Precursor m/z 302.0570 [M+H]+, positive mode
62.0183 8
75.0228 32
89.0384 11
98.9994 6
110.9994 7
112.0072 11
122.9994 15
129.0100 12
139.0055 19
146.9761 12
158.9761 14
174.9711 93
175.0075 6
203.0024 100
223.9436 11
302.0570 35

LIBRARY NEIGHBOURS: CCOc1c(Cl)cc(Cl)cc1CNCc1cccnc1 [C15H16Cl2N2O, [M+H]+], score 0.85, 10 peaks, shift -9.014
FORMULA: C11H13Cl2N5O
PRECURSOR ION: C11H14Cl2N5O+
SMILES: CCOc1c(Cl)cc(Cl)cc1CNc1nnnn1C
INSTRUMENT: Orbitrap ID-X, MSn scans merged into one pseudo-MS2
COLLISION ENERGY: merged NCE 20/30/40/60
